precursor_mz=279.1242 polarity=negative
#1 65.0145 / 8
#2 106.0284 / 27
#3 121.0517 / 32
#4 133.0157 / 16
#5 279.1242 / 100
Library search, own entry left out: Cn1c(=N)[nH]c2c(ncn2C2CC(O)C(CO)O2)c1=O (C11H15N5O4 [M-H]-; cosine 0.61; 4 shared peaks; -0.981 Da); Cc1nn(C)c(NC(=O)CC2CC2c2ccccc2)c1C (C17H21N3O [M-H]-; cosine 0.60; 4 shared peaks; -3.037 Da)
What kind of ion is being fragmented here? [M-H]-
Which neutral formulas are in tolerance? C11H16F4N4 (+1.3 ppm), C15H20O5 (+1.4 ppm), C13H22F2O2S (+2.2 ppm), C16H16N4O (-3.3 ppm), C8H18ClFN8 (-4.4 ppm); 11 CHNOPSFCl formulas within 5 ppm
Composition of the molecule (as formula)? C16H16N4O
Functional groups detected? amide, nitrile, benzene ring, pyrazole
Please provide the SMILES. Cn1cc(C#N)c(NC(=O)C2CCc3ccccc3C2)n1
Instrument: Orbitrap ID-X, MSn scans merged into one pseudo-MS2
Collision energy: NCE 20/40/45/60 merged
